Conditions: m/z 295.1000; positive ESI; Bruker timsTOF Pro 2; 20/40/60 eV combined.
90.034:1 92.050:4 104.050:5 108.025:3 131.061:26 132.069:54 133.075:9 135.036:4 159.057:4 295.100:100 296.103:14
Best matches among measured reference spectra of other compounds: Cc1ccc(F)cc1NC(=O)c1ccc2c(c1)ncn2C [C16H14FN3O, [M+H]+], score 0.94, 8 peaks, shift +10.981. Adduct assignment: [M+H]+. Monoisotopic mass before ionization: 294.0917. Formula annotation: C16H11FN4O. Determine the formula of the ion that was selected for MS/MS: C16H12FN4O+. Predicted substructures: amide, nitrile, benzene ring, imidazole, aryl fluoride. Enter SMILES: Cn1cnc2cc(C(=O)Nc3ccc(F)c(C#N)c3)ccc21.
